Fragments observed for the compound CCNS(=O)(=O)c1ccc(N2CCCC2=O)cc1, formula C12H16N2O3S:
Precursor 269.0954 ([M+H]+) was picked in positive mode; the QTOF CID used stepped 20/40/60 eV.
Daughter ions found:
<mzs>77.0389 79.0545 79.9804 104.0501 106.0659 115.0550 117.0580 132.0449 132.0815 160.0766 162.0922 176.0714 188.0825 224.0384 226.0370 269.0957</mzs>
<intensities>16 9 9 12 100 6 10 8 6 64 36 35 7 85 5 22</intensities>
CCS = 165.1
